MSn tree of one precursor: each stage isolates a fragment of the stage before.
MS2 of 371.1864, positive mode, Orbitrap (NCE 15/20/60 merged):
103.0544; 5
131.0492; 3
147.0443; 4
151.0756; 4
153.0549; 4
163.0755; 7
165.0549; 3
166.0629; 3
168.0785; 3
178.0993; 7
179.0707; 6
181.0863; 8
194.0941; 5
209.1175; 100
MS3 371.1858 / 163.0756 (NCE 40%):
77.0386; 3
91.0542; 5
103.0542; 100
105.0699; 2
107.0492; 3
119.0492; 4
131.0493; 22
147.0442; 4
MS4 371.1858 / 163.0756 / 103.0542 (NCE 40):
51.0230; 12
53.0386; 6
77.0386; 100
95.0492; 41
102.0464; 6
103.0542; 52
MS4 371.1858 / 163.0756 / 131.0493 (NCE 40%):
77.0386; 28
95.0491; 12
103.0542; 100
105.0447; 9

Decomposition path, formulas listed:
C22H27O5+, minus C12H16O3 gives C10H11O2+, minus C2H4O2 gives C8H7+
C22H27O5+, minus C12H16O3 gives C10H11O2+, minus CH4O gives C9H7O+
adduct: [M+H-H2O]+
formula: C22H28O6
smiles: COc1cc(C=CCO)ccc1OC(C)Cc1cc(OC)c(OC)c(OC)c1
